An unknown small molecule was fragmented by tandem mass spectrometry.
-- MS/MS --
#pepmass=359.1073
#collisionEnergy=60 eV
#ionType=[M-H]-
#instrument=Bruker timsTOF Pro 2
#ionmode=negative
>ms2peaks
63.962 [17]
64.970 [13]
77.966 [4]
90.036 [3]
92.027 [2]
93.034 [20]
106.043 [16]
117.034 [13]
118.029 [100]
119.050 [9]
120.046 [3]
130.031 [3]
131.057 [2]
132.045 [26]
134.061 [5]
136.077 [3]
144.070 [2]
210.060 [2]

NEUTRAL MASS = 360.1144
PRECURSOR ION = C18H19N2O4S-
FRAGMENTS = 132.045 C8H6NO-; 118.029 C7H4NO-; 106.043 C7H6O-; 93.034 C6H5O-; 63.962 O2S-
FORMULA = C18H20N2O4S
SMILES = CCOc1cccc(C(C)NS(=O)(=O)Cc2noc3ccccc23)c1
